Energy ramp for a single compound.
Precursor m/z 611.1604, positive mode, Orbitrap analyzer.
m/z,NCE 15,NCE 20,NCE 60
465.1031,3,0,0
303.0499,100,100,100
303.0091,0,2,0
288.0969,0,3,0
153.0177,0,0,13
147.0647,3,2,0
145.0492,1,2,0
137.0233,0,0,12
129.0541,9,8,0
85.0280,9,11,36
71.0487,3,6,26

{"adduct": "[M+H]+", "fragments": "303.0499 C15H11O7+; 153.0177 C7H5O4+; 137.0233 C7H5O3+; 85.0280 C4H5O2+; 71.0487 C4H7O+", "formula": "C27H30O16", "class": "Flavonoid glycosides", "np_class": "Shikimates and Phenylpropanoids > Flavonoids > Flavonols", "smiles": "CC1OC(OCC2OC(Oc3c(-c4ccc(O)c(O)c4)oc4cc(O)cc(O)c4c3=O)C(O)C(O)C2O)C(O)C(O)C1O", "name": "RUTIN", "reported_from": "Hypericum perforatum, Styphnolobium japonicum, Vitis vinifera and others"}
